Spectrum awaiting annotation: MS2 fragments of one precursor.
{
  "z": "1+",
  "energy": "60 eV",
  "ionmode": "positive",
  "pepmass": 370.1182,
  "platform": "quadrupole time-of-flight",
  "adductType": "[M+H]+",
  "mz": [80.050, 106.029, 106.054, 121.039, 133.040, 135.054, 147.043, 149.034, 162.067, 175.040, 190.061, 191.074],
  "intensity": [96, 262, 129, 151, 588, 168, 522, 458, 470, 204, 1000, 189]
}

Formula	C14H19N5O5S
Smiles	CC(C)NC(=O)CNS(=O)(=O)c1cnc2c(c1)c(=O)n(C)c(=O)n2C
